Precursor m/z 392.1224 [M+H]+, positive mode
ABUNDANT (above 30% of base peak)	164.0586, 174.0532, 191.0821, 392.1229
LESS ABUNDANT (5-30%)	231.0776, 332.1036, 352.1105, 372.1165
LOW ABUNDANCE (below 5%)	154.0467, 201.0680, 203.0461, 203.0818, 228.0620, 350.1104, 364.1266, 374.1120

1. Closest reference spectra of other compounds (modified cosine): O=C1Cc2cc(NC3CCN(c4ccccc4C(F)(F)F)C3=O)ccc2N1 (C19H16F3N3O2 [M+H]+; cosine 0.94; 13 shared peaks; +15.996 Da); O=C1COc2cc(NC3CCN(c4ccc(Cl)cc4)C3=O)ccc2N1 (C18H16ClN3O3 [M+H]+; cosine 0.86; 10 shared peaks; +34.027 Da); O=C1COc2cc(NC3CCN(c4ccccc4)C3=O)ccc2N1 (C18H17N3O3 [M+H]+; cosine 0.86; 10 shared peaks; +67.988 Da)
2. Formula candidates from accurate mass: C19H16F3N3O3 (+1.9 ppm), C21H17N3O5 (-4.3 ppm), C14H22F5N3S2 (-6.2 ppm), C14H14F5N7O (-7.4 ppm); 144 CHNOPSFCl formulas within 10 ppm
3. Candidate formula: C19H16F3N3O3
4. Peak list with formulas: 352.1105 C19H15FN3O3+, 332.1036 C19H14N3O3+, 231.0776 C12H11N2O3+, 174.0532 C8H7F3N+, 164.0586 C8H8N2O2+
5. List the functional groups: lactam; aniline nitrogen; benzene ring; trifluoromethyl
6. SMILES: O=C1COc2cc(NC3CCN(c4ccccc4C(F)(F)F)C3=O)ccc2N1
7. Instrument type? Bruker timsTOF Pro 2
8. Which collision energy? 20 eV
9. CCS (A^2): 190.0
